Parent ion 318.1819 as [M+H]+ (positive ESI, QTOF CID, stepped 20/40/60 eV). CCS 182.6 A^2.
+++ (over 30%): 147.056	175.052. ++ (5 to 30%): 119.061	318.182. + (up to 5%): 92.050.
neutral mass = 317.1739
precursor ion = C17H24N3O3+
fragments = 175.052 C9H7N2O2+; 147.056 C8H7N2O+; 119.061 C7H7N2+
formula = C17H23N3O3
rdbe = 8
groups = amide; benzene ring; pyrrolidine; imidazole
smiles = Cn1c(=O)[nH]c2ccc(C(=O)N3CCC(OCC(C)C)C3)cc21
name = 1-methyl-6-[3-(2-methylpropoxy)pyrrolidine-1-carbonyl]-2,3-dihydro-1H-1,3-benzodiazol-2-one
